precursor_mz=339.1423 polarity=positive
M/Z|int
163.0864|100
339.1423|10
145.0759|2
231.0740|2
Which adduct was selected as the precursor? [M+H]+
Possible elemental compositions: C16H17F3N4O (-1.2 ppm), C13H18F4N4O2 (-4.6 ppm), C13H26N2O4S2 (+4.8 ppm); 29 CHNOPSFCl formulas within 5 ppm
What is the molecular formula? C16H17F3N4O
Best-matching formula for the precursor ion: C16H18F3N4O+
Peak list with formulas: 163.0864 C9H11N2O+
What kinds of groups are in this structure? amide; pyridine; pyrazole; trifluoromethyl
Q: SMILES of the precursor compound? Cc1ccnc(NC(=O)CCn2nc(C(F)(F)F)cc2C2CC2)c1
Identified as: 3-[5-cyclopropyl-3-(trifluoromethyl)-1H-pyrazol-1-yl]-N-(4-methyl-2-pyridinyl)propanamide
Which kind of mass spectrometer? Orbitrap ID-X
Which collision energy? NCE 20
